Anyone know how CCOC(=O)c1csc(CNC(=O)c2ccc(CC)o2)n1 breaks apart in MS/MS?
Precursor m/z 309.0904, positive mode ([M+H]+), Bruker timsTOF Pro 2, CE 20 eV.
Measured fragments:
dominant (30-100%)	123.0447 [C7H7O2+], 170.0280 [C7H8NO2S+], 263.0494 [C12H11N2O3S+], 309.0911 [C14H17N2O4S+]
intermediate (5-30%)	121.0287 [C7H5O2+], 166.9917 [C6H3N2O2S+], 169.0074 [C6H5N2O2S+], 213.0337 [C8H9N2O3S+], 281.0594 [C12H13N2O4S+], 291.0797 [C14H15N2O3S+]
minor (0-5%)	141.9963 [C5H4NO2S+], 172.0254, 185.0022 [C6H5N2O3S+], 220.0437 [C11H10NO2S+], 235.0544 [C11H11N2O2S+]
CCS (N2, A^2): 173.4
